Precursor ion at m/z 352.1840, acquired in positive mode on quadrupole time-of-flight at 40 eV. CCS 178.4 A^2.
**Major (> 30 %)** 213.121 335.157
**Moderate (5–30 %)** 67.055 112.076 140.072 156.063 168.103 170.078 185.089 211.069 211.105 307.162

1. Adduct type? [M+H]+
2. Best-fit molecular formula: C18H23F2N3O2
3. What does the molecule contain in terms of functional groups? amide, aniline nitrogen, benzene ring, aryl fluoride
4. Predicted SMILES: NC(=O)C1CCC(C(=O)N2CCCN(c3cccc(F)c3F)CC2)C1
